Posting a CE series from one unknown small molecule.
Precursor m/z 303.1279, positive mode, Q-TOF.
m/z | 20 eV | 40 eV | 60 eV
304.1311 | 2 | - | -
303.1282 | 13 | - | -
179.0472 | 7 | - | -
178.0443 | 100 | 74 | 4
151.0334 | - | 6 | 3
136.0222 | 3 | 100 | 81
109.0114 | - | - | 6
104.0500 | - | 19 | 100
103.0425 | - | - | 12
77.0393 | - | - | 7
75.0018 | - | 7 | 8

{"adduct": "[M+H]+", "fragments": "178.0443 C8H8N3S+", "formula": "C15H18N4OS", "name": "3-(2-methylcyclopentyl)-1-(3-phenyl-1,2,4-thiadiazol-5-yl)urea", "smiles": "CC1CCCC1NC(=O)Nc1nc(-c2ccccc2)ns1"}
